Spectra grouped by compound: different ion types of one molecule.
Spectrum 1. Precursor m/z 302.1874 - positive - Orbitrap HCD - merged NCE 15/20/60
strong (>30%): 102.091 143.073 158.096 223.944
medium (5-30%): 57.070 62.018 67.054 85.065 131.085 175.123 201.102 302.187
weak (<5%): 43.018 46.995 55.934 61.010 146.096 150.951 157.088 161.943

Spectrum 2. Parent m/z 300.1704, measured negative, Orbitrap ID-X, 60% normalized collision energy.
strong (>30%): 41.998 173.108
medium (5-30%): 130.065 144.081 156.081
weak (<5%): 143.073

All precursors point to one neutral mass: 301.1801 from 302.1874 as [M+H]+, 301.1777 from 300.1704 as [M-H]-.
FORMULA	C17H23N3O2
FRAGMENTS	from the [M-H]- precursor, 173.108 C11H13N2-, 156.081 C11H10N-, 144.081 C10H10N-, 130.065 C9H8N-, 41.998 CNO-
SMILES	Cc1cccc2[nH]cc(CCNC(=O)NC3CCOCC3)c12
